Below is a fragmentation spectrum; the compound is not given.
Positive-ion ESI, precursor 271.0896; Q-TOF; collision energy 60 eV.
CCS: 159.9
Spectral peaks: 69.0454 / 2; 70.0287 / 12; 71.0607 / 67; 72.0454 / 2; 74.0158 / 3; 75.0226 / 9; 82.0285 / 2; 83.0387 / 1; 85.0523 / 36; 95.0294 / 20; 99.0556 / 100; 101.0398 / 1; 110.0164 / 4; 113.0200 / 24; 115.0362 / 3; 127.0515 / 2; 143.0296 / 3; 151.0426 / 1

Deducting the [M+H]+ adduct from the precursor gives 271.0896 - 1.0073 = 270.0823 Da.
Mass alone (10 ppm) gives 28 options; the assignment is C12H12F2N2O3, error +2.7 ppm, RDBE 7.
Observed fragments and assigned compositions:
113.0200 C6H3F2+, loss of C6H10N2O3
99.0556 C4H7N2O+, loss of C8H6F2O2
95.0294 C6H4F+, loss of C6H9FN2O3
85.0523 C4H7NO+, loss of C8H6F2NO2
71.0607 C3H7N2+, loss of C9H6F2O3
Possible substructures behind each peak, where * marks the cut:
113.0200 *c1ccc(F)cc1F
99.0556 *N1CCNC(=O)C1
85.0523 *CCNC(=O)C*
Pretty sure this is 4-[2-(2,4-difluorophenoxy)acetyl]piperazin-2-one, C12H12F2N2O3, SMILES O=C1CN(C(=O)COc2ccc(F)cc2F)CCN1.
